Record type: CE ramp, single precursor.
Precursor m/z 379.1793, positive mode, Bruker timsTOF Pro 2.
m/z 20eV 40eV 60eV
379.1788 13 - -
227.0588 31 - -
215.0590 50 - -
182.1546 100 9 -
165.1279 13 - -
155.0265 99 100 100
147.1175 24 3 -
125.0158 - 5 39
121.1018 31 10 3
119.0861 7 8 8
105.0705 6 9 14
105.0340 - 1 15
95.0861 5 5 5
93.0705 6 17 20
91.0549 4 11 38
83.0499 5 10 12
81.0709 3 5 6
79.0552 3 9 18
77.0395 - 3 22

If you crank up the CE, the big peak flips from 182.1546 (C11H20NO+) to 155.0265 (C8H8ClO+).
1. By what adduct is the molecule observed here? [M+H]+
2. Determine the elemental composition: C20H27ClN2O3
3. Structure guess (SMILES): C1CC2(C1)CN(C(=O)NCc1ccc(Cl)c(OC)c1)C2C1CCOCC1
